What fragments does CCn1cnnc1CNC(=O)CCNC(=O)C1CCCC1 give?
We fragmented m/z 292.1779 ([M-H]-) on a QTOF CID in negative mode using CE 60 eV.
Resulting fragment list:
BEGIN PEAKS
97.0517  100 C3H5N4-
98.0367  7
112.0765  33 C6H10NO-
139.0618  23 C5H7N4O-
END PEAKS
